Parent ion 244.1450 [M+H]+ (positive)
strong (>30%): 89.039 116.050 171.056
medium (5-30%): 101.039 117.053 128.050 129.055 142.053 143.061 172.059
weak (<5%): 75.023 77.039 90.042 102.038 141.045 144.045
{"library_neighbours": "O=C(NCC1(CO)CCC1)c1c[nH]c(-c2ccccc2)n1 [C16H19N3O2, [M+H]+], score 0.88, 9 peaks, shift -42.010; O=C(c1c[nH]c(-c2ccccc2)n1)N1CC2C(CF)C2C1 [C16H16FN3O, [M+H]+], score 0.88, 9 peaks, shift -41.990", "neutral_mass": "243.1372", "candidate_formulas": "C14H17N3O (+2.3 ppm), C8H19F2N3O3 (-7.1 ppm), C9H17F4N3 (+7.7 ppm); 8 CHNOPSFCl formulas within 10 ppm", "formula": "C14H17N3O", "precursor_ion": "C14H18N3O+", "neutral_losses": "C4H11N (diethylamine) to 171.056", "smiles": "CCN(CC)C(=O)Nc1cnc2ccccc2c1", "instrument": "Bruker timsTOF Pro 2", "collision_energy": "60 eV", "ccs": "158.2"}
